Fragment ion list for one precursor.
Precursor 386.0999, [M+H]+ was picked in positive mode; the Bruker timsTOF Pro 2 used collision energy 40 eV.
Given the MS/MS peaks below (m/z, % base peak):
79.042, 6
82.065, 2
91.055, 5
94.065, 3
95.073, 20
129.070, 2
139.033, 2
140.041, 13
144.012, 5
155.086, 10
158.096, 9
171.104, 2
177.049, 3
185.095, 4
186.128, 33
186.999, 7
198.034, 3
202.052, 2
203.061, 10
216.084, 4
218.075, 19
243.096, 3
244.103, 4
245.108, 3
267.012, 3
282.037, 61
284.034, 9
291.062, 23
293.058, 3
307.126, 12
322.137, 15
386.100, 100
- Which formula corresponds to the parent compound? C19H19N3O2S2
- Assigned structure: CN(c1nc2c(s1)CC(c1ccccc1)CC2)S(=O)(=O)c1cccnc1
